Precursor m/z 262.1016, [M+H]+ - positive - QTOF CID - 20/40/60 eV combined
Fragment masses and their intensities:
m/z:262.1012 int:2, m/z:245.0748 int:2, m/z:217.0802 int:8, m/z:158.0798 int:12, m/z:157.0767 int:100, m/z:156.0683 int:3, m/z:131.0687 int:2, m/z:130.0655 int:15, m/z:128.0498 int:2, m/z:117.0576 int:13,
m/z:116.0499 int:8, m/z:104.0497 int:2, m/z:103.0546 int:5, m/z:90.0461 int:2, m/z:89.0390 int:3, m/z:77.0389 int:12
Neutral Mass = 261.0936
Neutral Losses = CH3NO (formamide (or NH3 + CO)) to 217.0802
Formula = C13H15N3OS
Rdbe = 8
Smiles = CC(SCc1ccn(-c2ccccc2)n1)C(N)=O
